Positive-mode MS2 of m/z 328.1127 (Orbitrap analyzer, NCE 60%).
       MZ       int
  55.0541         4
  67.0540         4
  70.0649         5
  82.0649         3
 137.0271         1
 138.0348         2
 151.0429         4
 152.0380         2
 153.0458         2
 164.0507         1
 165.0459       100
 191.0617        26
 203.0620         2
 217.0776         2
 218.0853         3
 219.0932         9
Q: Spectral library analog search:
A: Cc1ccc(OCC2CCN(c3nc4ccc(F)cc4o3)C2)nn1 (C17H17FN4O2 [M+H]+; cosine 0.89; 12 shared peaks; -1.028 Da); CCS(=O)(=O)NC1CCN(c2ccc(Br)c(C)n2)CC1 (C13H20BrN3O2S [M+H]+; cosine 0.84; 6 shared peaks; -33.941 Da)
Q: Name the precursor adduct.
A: [M+H]+
Q: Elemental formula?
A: C14H18FN3O3S
Q: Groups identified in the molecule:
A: sulfonamide, benzene ring, piperidine, aryl fluoride
Q: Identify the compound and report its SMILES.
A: N(C)(C1CCN(c2nc3ccc(F)cc3o2)CC1)S(C)(=O)=O
